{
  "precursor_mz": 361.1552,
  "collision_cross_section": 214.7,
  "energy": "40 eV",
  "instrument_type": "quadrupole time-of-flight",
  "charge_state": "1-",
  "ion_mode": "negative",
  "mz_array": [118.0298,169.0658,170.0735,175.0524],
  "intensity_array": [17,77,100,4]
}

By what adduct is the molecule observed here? [M-H]-. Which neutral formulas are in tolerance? C22H22N2O3 (-1.6 ppm), C12H28FN2O7P (+1.8 ppm), C15H22N8OS (-3.5 ppm), C16H27ClN2O5 (+4.5 ppm), C14H29ClF2N2O2S (+5.1 ppm); 76 CHNOPSFCl formulas within 10 ppm. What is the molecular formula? C22H22N2O3. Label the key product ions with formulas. 170.0735 C12H10O-, 169.0658 C12H9O-, 118.0298 C7H4NO-. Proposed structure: COc1ccc2cc(C(C)C(=O)Nc3ccc(C(=O)NC)cc3)ccc2c1.
